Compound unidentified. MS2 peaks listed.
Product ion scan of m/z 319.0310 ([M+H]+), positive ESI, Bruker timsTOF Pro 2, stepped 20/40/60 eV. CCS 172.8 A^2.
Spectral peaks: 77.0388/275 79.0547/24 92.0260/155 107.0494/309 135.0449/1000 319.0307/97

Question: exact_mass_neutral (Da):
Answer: 318.0230
Question: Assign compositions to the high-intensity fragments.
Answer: 135.0449 C8H7O2+; 107.0494 C7H7O+; 77.0388 C6H5+
Question: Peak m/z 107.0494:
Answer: C7H7O+
Question: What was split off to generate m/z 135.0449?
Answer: C7H5ClN2S
Question: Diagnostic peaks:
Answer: 135.0449 = methylenedioxybenzyl or methoxybenzoyl, 77.0388 = phenyl
Question: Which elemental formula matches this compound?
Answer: C15H11ClN2O2S
Question: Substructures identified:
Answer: amide; methoxy; benzene ring; thiazole; aryl chloride
Question: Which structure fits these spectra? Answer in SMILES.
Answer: COc1cccc(C(=O)Nc2nc3ccc(Cl)cc3s2)c1
